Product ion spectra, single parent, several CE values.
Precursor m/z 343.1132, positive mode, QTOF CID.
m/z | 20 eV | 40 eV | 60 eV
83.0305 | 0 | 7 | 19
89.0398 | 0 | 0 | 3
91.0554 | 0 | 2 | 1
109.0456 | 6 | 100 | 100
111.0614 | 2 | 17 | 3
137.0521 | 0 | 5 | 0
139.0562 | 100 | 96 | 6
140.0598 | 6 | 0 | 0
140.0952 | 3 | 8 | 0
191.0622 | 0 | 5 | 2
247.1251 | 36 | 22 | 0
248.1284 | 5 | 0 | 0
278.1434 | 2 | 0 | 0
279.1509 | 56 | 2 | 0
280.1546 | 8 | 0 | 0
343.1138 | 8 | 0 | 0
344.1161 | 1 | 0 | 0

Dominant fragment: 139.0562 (C8H8FO+) at low energy, 109.0456 (C7H6F+) at high energy.
adduct: [M+H]+
formula: C15H19FN2O4S
smiles: c1cc(OC)c(CS(=O)(=O)Cc2nnc(C(C)(C)C)o2)cc1F
